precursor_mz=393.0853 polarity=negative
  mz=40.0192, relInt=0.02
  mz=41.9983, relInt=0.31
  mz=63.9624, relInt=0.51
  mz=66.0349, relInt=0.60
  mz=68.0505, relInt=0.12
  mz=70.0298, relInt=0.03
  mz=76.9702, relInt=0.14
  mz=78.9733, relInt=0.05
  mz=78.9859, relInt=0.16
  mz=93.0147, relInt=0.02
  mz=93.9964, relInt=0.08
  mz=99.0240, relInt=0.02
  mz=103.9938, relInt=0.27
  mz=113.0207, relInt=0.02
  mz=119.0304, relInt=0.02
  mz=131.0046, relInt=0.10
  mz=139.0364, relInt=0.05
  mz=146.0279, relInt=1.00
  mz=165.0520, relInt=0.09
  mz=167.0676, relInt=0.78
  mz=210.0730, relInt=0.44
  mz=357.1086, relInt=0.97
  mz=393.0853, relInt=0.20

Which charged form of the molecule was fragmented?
[M+Cl]-
So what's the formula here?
C16H20F2N2O3S
What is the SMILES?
CC1(c2ccc(F)c(F)c2)CC1C(=O)NC1CC(NS(C)(=O)=O)C1
Which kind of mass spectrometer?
Orbitrap ID-X, MSn scans merged into one pseudo-MS2
Energy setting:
NCE 20/30/40/60 merged
